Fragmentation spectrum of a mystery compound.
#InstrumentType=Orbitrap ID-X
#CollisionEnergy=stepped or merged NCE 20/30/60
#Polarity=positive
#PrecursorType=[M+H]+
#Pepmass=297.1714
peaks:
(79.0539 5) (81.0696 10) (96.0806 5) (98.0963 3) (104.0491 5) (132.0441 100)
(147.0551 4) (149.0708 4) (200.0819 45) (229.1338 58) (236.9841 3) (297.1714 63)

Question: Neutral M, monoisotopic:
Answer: 296.1637
Question: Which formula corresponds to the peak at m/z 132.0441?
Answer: C8H6NO+
Question: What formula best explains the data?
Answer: C17H20N4O
Question: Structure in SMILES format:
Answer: O=C(Nc1cccc(Cn2ccnc2)c1)N1C2CCC1CC2
